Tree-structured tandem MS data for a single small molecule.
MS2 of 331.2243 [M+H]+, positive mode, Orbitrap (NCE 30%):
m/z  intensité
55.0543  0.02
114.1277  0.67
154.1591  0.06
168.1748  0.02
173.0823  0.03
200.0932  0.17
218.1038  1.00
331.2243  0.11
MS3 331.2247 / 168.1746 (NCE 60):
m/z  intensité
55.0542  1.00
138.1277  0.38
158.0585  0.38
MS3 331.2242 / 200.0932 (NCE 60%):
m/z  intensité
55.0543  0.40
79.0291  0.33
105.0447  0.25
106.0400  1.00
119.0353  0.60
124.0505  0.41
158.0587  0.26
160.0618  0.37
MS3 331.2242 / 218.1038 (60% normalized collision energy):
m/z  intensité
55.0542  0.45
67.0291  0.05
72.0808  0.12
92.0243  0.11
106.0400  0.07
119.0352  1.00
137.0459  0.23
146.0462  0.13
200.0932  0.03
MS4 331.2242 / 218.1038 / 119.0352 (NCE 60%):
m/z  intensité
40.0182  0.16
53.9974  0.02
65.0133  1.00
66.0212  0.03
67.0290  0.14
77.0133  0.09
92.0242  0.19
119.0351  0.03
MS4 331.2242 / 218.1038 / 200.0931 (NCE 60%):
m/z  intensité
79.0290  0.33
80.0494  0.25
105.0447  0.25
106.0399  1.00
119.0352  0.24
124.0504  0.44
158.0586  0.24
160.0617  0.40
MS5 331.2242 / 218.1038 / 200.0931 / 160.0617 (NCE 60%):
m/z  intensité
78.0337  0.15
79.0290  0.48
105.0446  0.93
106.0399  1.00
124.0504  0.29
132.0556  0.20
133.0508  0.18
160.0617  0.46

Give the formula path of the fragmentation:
C17H27N6O+, minus C6H5N5O gives C11H22N+
C17H27N6O+, minus C7H17NO gives C10H10N5+
C17H27N6O+, minus C7H15N gives C10H12N5O+, minus C5H9NO gives C5H3N4+
C17H27N6O+, minus C7H15N gives C10H12N5O+, minus H2O gives C10H10N5+, minus C3H4 gives C7H6N5+
1. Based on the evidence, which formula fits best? C17H26N6O
2. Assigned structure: CC1CC(C)CN(C(C)(C)CNC(=O)c2ncnc3nc[nH]c23)C1
